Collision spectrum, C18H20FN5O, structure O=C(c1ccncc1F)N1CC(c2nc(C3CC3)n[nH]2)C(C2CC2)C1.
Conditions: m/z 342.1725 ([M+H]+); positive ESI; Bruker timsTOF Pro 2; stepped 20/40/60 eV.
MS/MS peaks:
+++ (> 30 %): m/z 342.173, 124.020
++ (5–30 %): m/z 96.025, 190.134, 202.135, 189.116
+ (≤ 5 %): m/z 174.103, 76.019, 110.072, 136.088, 148.088, 186.104, 160.088, 123.080, 122.072, 69.015
